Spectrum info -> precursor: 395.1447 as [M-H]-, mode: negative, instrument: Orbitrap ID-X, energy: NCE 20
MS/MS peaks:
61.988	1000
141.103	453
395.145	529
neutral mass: 396.1522
candidate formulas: C17H19F3N6O2 (-0.5 ppm), C11H25Cl2F3N8 (-2.9 ppm), C25H20F4 (+4.7 ppm); 70 CHNOPSFCl formulas within 5 ppm
formula: C17H19F3N6O2
fragments: 141.103 C7H13N2O-
groups: amide, urea, pyridine, piperazine, pyrazole, trifluoromethyl
smiles: CC(=O)N1CCN(C(=O)Nc2ccn(-c3ncccc3C(F)(F)F)n2)C(C)C1
